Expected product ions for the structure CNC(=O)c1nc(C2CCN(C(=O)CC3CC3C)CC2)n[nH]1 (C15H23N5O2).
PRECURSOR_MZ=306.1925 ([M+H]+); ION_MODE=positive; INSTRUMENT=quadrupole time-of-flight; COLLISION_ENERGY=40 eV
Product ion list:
s [> 30 %]: [123.093 / 162.067 / 179.094 / 210.136]
m [5–30 %]: [94.066 / 136.088 / 175.099 / 193.110 / 205.072 / 208.121 / 218.104 / 236.115]
Collision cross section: 170.2
